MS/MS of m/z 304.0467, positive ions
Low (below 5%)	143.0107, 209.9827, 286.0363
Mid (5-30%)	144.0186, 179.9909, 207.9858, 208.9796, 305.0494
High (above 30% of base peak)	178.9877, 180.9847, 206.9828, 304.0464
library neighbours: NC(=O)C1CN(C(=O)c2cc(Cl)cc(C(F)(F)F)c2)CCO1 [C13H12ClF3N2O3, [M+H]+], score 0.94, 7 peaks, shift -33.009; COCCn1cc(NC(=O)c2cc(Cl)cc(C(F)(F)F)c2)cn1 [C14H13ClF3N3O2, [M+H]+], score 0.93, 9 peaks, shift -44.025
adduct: [M+H]+
formula: C12H9ClF3N3O
smiles: Cn1cc(NC(=O)c2cc(Cl)cc(C(F)(F)F)c2)cn1
instrument: Bruker timsTOF Pro 2
collision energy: 20/40/60 eV combined
ccs: 172.9
